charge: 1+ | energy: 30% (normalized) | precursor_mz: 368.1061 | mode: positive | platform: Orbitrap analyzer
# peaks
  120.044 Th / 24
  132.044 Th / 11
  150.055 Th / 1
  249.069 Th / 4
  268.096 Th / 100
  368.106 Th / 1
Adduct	[M+H]+
Formula	C19H17N3O3S
Fragments	268.096 C16H14NO3+, 132.044 C8H6NO+, 120.044 C7H6NO+
Smiles	COc1cccc(C=Nc2ccccc2C(=O)Nc2nccs2)c1OC
